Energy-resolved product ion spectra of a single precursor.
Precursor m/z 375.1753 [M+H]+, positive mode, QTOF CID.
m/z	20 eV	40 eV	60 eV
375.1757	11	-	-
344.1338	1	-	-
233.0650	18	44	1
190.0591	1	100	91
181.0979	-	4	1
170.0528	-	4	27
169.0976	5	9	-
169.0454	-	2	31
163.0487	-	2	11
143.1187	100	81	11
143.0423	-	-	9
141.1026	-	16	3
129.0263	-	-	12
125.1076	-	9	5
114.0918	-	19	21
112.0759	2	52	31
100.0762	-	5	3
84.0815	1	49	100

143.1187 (C7H15N2O+) is most intense at low collision energy but is overtaken by 84.0815 (C5H10N+) at high collision energy.
Identify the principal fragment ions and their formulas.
233.0650 C8H8F3N4O+, 190.0591 C7H7F3N3+, 170.0528 C7H6F2N3+, 143.1187 C7H15N2O+, 141.1026 C7H13N2O+, 129.0263 C5H3F2N2+, 114.0918 C6H12NO+, 112.0759 C6H10NO+
Formula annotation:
C15H21F3N6O2
Please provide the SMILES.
CNC(=O)C1CCCN(C(=O)NCCNc2nccc(C(F)(F)F)n2)C1
Annotated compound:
N3-methyl-N1-(2-{[4-(trifluoromethyl)pyrimidin-2-yl]amino}ethyl)piperidine-1,3-dicarboxamide
